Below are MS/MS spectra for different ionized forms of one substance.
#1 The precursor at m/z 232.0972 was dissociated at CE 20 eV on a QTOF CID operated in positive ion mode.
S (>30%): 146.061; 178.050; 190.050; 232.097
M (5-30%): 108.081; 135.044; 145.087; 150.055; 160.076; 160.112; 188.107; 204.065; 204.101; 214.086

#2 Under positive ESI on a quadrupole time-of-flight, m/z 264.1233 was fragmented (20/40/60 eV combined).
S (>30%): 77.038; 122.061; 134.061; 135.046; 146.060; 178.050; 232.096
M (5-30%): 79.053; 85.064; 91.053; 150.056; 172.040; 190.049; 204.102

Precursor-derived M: 263.1161 from 232.0972 as [M+H-CH3OH]+, 263.1160 from 264.1233 as [M+H]+.
Question: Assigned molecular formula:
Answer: C14H17NO4
Question: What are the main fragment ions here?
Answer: from the [M+H-CH3OH]+ precursor, 190.050 C10H8NO3+; 188.107 C12H14NO+; 178.050 C9H8NO3+; 150.055 C8H8NO2+; 146.061 C9H8NO+
Question: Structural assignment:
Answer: COC(C(=O)Nc1ccc(C(=O)O)c(C)c1)C1CC1
